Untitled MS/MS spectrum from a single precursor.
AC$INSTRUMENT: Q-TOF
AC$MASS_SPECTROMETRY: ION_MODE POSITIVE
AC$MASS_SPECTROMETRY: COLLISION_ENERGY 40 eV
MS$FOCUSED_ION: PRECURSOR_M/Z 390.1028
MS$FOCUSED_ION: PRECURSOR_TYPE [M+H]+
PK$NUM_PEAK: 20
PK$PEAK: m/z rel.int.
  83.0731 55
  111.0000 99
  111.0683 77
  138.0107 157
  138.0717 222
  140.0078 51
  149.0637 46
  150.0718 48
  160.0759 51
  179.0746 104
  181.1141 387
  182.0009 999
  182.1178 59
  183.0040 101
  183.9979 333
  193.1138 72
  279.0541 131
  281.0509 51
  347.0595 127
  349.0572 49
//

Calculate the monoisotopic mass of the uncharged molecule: 389.0942. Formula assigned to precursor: C19H18ClFN3O3+. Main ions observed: 347.0595 C17H13ClFN2O3+; 279.0541 C13H12ClN2O3+; 193.1138 C11H14FN2+; 181.1141 C10H14FN2+; 138.0717 C8H9FN+; 138.0107 C7H5ClN+; 111.0683 C6H9NO+; 83.0731 C5H9N+. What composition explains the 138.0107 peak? C7H5ClN+. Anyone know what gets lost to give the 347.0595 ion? C2H5N. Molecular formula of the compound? C19H17ClFN3O3. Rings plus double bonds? 12. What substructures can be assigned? amide; aniline nitrogen; benzene ring; piperazine; aryl fluoride; aryl chloride. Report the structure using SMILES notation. O=C(Cn1c(=O)oc2cc(Cl)ccc21)N1CCN(c2ccccc2F)CC1.
